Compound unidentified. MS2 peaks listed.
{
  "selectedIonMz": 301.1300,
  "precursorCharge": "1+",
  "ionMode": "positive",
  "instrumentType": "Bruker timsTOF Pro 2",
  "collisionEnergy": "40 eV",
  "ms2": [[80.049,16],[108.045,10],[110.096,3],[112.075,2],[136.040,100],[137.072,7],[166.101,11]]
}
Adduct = [M+H]+
Formula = C15H16N4O3
Smiles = Cc1ccnc(O)c1C(=O)N1CCc2c(ncn(C)c2=O)C1
Name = 7-(2-hydroxy-4-methylpyridine-3-carbonyl)-3-methyl-3H,4H,5H,6H,7H,8H-pyrido[3,4-d]pyrimidin-4-one
